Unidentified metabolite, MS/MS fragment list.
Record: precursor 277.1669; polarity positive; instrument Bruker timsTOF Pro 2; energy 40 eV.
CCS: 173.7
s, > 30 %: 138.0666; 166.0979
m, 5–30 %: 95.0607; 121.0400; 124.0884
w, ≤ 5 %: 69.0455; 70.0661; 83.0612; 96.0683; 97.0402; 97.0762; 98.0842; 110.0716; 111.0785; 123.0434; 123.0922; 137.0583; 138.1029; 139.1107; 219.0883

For [M+H]+ the neutral molecule weighs 277.1669 - 1.0073 = 276.1596.
Of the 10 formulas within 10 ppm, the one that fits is C14H20N4O2 (+3.6 ppm, RDBE 7).
Peak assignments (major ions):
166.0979 C8H12N3O+, loss of C6H9NO
138.0666 C6H8N3O+, loss of C8H13NO
124.0884 C6H10N3+, loss of C8H11NO2
121.0400 C6H5N2O+, loss of C8H16N2O
110.0716 C5H8N3+, loss of C9H13NO2
95.0607 C5H7N2+, loss of C9H14N2O2
69.0455 C3H5N2+, loss of C11H16N2O2
Putative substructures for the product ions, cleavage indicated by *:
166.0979 *C(=O)Nc1c(C)nn(CC)c1C
138.0666 *C(=O)Nc1c(C)nn(*)c1C
110.0716 *Nc1c(C)nn(*)c1C
95.0607 *c1c(C)nn(*)c1C
Spectrum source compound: CCn1nc(C)c(NC(=O)c2cc(C(C)C)on2)c1C, C14H20N4O2.
